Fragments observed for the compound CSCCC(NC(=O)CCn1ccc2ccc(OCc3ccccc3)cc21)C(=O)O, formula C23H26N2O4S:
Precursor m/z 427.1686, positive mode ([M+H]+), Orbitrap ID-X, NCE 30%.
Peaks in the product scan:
91.0543 (80), 104.0529 (6), 110.0483 (4), 133.0321 (4), 146.0604 (8), 150.0586 (8), 156.0657 (4), 200.0710 (6), 236.1073 (100), 242.1053 (5), 262.0950 (4), 278.1181 (19), 289.1189 (9), 333.1603 (11), 336.1141 (9)
